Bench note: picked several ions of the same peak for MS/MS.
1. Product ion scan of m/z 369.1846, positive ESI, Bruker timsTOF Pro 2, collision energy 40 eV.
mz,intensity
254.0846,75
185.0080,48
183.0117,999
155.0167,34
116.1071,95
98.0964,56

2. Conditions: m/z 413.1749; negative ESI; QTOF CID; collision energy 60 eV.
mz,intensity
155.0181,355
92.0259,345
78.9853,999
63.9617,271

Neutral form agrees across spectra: 368.1773 from 369.1846 as [M+H]+, 368.1767 from 413.1749 as [M+HCOO]-.
formula: C18H28N2O4S
fragments: from the [M+HCOO]- precursor, 155.0181 C7H7O2S-; 78.9853 CH3O2S-; 63.9617 O2S-
smiles: CC1CN(C(C)(C)CNC(=O)c2cccc(S(C)(=O)=O)c2)CC(C)O1
